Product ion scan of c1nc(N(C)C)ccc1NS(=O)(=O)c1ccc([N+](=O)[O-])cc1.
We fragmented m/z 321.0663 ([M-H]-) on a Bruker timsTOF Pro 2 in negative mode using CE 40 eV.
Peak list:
<masses>108.021 121.064 122.024 136.088 138.019 185.986 211.075 212.083 241.073 242.081 257.104 260.049 289.040 305.035</masses>
<heights>3 2 8 3 46 14 2 9 100 69 12 3 2 2</heights>
<annotation>"" "" "C6H4NO2-" "C7H10N3-" "" "C6H4NO4S-" "" "" "" "" "" "C12H10N3O2S-" "C12H9N4O3S-" "C12H9N4O4S-"</annotation>
